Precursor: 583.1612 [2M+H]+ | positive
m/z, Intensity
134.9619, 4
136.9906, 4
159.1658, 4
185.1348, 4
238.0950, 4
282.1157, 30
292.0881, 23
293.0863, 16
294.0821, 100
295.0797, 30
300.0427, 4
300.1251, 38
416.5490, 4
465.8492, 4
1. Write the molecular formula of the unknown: C14H14ClN3O2
2. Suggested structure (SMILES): Cn1cc(Cl)cc1C(=O)Nc1ccc(CC(N)=O)cc1
3. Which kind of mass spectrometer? Bruker timsTOF Pro 2
4. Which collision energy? 20 eV
5. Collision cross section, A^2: 226.9
